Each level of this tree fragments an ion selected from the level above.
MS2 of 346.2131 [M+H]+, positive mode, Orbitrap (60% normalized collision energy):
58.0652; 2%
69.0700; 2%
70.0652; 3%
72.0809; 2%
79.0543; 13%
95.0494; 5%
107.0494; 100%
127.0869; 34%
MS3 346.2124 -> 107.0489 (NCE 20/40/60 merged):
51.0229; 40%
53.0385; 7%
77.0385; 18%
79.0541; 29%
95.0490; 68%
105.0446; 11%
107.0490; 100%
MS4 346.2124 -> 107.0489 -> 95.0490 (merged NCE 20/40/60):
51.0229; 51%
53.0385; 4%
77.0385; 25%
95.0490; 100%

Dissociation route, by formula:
C19H28N3O3+ -(C12H21N3O2)-> C7H7O+ -(C)-> C6H7O+
Neutral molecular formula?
C19H27N3O3
Putative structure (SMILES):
CC1CN(C(=O)NCc2ccccc2OC2CCCC2)CC(=O)N1C
